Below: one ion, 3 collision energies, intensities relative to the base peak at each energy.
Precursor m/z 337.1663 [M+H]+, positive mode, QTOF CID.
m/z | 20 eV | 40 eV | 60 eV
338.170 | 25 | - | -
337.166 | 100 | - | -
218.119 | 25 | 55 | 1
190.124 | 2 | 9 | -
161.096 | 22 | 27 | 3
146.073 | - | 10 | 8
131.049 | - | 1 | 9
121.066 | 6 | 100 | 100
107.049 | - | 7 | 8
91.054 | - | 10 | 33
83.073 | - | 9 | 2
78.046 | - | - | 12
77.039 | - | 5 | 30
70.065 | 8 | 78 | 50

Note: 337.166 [C19H21N4O2+] is the top peak at low CE, replaced by 121.066 [C8H9O+] once the energy is high.
Fragments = 218.119 C13H16NO2+, 161.096 C11H13O+, 121.066 C8H9O+, 91.054 C7H7+, 78.046 C6H6+, 77.039 C6H5+, 70.065 C4H8N+
Formula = C19H20N4O2
Smiles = COc1ccc(C2CCCN2C(=O)Cn2nnc3ccccc32)cc1
